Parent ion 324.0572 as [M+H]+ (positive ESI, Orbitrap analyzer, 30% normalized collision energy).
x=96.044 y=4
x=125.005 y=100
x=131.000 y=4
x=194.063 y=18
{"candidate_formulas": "C14H14ClN3O2S (+1.2 ppm), C19H11ClFNO (-4.3 ppm), C12H5N9O3 (-5.0 ppm); 42 CHNOPSFCl formulas within 5 ppm", "formula": "C14H14ClN3O2S", "fragments": "194.063 C10H12NOS+; 131.000 C4H4ClN2O+; 125.005 C6H5OS+", "groups": "amide; pyrrolidine; thiophene; pyrimidine; aryl chloride", "smiles": "Cc1csc(C(=O)N2CCC(Oc3ncc(Cl)cn3)C2)c1"}
